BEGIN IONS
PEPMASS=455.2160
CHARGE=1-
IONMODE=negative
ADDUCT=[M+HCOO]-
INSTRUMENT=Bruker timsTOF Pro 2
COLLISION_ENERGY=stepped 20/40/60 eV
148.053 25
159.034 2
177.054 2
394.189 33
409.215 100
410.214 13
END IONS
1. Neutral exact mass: 410.2206
2. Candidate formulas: C19H38O5S2 (+4.2 ppm), C24H30N2O4 (-6.7 ppm), C15H32FN6O4P (-7.0 ppm), C17H30N8O2S (-8.4 ppm); 79 CHNOPSFCl formulas within 10 ppm
3. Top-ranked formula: C24H30N2O4
4. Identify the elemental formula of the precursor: C25H31N2O6-
5. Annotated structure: COc1ccc2c(c1)CC(C(=O)NCc1ccccc1CN1CCC(O)CC1)CO2
6. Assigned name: N-({2-[(4-hydroxypiperidin-1-yl)methyl]phenyl}methyl)-6-methoxy-3,4-dihydro-2H-1-benzopyran-3-carboxamide
